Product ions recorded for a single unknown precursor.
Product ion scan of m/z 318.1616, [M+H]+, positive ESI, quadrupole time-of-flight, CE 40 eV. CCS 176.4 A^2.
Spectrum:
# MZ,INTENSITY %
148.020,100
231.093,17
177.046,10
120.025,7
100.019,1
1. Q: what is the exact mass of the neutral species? 317.1540
2. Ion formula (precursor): C17H21FN3O2+
3. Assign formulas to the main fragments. 231.093 C13H12FN2O+; 177.046 C9H6FN2O+; 148.020 C8H3FNO+; 120.025 C7H3FN+
4. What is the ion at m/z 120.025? C7H3FN+
5. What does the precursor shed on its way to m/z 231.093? C4H9NO
6. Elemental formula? C17H20FN3O2
7. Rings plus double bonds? 9
8. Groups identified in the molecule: amide; nitrile; benzene ring; piperidine; aryl fluoride
9. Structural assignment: N(C(=O)C(C)C)C1CCN(C(=O)c2ccc(F)c(C#N)c2)CC1
